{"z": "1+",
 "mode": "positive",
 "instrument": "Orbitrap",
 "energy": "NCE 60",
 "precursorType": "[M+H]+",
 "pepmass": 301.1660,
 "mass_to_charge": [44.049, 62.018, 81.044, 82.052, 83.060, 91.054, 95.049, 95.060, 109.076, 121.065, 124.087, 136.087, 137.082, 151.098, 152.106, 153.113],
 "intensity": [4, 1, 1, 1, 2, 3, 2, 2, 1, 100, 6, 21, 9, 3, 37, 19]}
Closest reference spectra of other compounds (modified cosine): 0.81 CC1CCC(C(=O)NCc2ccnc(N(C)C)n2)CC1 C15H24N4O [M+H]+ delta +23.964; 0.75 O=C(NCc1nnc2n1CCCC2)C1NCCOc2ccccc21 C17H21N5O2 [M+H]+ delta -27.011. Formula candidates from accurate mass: C16H20N4O2 (+0.3 ppm), C9H20N10S (-2.0 ppm), C13H24ClF3N2 (+2.4 ppm); 13 CHNOPSFCl formulas within 5 ppm. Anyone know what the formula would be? C16H20N4O2. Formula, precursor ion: C16H21N4O2+. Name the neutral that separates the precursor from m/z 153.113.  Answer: C9H8O2. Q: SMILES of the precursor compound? COc1ccc(CC(=O)NCc2ccnc(N(C)C)n2)cc1.
